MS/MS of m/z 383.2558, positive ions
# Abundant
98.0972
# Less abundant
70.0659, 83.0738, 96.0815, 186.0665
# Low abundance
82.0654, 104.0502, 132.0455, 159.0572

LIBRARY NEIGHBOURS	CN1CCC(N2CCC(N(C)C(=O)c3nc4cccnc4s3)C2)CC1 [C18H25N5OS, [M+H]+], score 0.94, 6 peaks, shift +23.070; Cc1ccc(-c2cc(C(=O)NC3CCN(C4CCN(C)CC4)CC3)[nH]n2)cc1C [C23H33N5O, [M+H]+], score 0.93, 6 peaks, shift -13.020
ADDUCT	[M+H]+
NEUTRAL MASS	382.2481
CANDIDATE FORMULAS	C18H39O6P (+0.3 ppm), C13H32ClFN10 (+0.3 ppm), C21H30N6O (+1.1 ppm), C18H40ClN2O2P (-8.0 ppm), C20H37F3OS (-8.4 ppm); 37 CHNOPSFCl formulas within 10 ppm
FORMULA	C21H30N6O
GROUPS	amide; tertiary amine; benzene ring; piperidine
NAME	2-methyl-N-{1'-methyl-[1,4'-bipiperidin]-4-yl}-4-(1H-1,2,4-triazol-1-yl)benzamide
SMILES	Cc1cc(-n2cncn2)ccc1C(=O)NC1CCN(C2CCN(C)CC2)CC1
INSTRUMENT	Bruker timsTOF Pro 2
COLLISION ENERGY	60 eV
CCS	202.7
